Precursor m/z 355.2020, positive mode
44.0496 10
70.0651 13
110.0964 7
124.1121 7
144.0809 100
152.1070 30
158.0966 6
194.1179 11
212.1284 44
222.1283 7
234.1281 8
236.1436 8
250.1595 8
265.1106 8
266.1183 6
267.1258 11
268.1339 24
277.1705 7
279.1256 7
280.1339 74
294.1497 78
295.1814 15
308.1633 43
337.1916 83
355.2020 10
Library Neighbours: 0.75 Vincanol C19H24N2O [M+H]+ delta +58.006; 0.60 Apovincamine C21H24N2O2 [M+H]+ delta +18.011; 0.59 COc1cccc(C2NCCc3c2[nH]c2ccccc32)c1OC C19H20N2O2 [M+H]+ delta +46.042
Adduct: [M+H]+
Formula: C21H26N2O3
Neutral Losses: H2O (water) to 337.1916
Class: Alkaloids and derivatives > Eburnan-type alkaloids
Np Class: Alkaloids / Tryptophan alkaloids
Name: vincamine
Smiles: CCC12CCCN3CCc4c(n(c5ccccc45)C(O)(C(=O)OC)C1)C32
Main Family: Apocynaceae
Instrument: Orbitrap ID-X
Collision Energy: NCE 45
